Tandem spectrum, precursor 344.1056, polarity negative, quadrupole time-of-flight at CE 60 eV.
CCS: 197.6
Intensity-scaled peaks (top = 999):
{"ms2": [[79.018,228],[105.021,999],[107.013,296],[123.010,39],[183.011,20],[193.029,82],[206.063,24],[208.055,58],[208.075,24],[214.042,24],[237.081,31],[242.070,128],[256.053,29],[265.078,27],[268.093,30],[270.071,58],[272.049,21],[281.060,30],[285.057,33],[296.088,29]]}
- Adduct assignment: [M-H]-
- What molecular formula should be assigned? C19H20ClNO3
- SMILES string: CCc1ccc(Cl)c(CC)c1NC(=O)c1ccc2c(c1)OCCO2
